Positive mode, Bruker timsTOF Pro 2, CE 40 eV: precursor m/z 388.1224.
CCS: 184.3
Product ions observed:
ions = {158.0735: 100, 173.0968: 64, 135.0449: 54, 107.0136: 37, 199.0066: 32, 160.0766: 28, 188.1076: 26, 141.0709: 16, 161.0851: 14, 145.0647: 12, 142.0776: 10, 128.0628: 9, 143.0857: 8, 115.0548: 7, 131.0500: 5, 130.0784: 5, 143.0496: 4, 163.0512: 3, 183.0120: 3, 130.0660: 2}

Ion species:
[M+H]+
Molecular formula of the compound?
C20H21NO5S
Compound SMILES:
c1ccc(S(=O)(=O)N2Cc3ccc(OC)cc3C3(CC3)C2)c2c1OCCO2
